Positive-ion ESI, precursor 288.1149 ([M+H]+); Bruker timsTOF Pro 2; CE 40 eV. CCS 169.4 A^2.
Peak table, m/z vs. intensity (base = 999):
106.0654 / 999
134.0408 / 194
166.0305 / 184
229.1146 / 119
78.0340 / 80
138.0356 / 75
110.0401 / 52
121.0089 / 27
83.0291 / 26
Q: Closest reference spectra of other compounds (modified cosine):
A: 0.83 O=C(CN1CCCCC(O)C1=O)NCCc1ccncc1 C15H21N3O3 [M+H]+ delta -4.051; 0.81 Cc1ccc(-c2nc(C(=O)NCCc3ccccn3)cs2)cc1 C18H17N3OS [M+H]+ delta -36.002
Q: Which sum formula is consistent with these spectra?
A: C15H14FN3O2
Q: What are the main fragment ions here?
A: 229.1146 C14H14FN2+; 166.0305 C8H5FNO2+; 138.0356 C7H5FNO+; 134.0408 C8H5FN+; 110.0401 C6H5FN+; 106.0654 C7H8N+; 78.0340 C5H4N+
Q: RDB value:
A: 10
Q: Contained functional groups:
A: amide; benzene ring; pyridine; aryl fluoride
Q: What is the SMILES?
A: NC(=O)c1cc(F)cc(C(=O)NCCc2ccccn2)c1
